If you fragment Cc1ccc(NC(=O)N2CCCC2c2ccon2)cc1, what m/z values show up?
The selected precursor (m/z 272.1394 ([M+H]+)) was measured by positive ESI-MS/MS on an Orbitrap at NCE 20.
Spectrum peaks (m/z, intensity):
| m/z | rel. int. | ion |
|---|---|---|
| 70.065 | 28 | C4H8N+ |
| 122.060 | 6 | C7H8NO+ |
| 139.087 | 100 | C7H11N2O+ |
| 165.066 | 47 | C8H9N2O2+ |
